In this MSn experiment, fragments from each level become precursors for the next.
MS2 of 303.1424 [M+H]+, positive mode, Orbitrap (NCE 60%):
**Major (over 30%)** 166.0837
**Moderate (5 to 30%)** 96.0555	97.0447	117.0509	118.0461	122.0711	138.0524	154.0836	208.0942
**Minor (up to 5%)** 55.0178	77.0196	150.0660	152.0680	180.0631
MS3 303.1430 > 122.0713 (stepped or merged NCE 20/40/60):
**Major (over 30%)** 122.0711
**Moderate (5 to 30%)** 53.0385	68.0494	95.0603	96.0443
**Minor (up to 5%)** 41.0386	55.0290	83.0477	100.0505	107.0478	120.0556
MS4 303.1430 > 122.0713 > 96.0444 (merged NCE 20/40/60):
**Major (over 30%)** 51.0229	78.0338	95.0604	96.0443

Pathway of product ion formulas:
C13H18F3N4O+ -(C7H10F3NO)-> C6H8N3+
Assigned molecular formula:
C13H17F3N4O
Enter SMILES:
O=C(C1CCc2nncn2C1)N1CCC(C(F)(F)F)CC1
